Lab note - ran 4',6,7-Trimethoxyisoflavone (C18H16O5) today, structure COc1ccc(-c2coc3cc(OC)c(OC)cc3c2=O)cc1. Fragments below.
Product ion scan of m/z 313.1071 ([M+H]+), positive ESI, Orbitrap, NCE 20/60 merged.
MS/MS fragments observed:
ProductMz & RelativeIntensity \\
121.0645 & 3.9 \\
213.0909 & 5.9 \\
239.0703 & 4.7 \\
241.0859 & 5.4 \\
252.0781 & 3.6 \\
269.0810 & 11.6 \\
297.0760 & 16.9 \\
313.1070 & 100.0 \\
